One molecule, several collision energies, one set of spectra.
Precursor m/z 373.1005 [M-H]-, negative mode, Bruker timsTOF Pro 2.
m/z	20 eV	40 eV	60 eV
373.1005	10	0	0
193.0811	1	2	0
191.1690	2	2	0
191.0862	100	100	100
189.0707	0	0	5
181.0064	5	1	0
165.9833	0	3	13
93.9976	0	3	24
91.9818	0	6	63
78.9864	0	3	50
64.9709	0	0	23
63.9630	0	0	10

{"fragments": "191.0862 C7H15N2O2S-, 165.9833 C8H3ClO2-, 93.9976 CH4NO2S-, 91.9818 CH2NO2S-, 78.9864 CH3O2S-, 64.9709 HO2S-, 63.9630 O2S-", "formula": "C16H23ClN2O4S", "smiles": "c1c(Cl)ccc(OC)c1CC(=O)N1CCCCC1CNS(C)(=O)=O", "name": "N-({1-[2-(5-chloro-2-methoxyphenyl)acetyl]piperidin-2-yl}methyl)methanesulfonamide"}
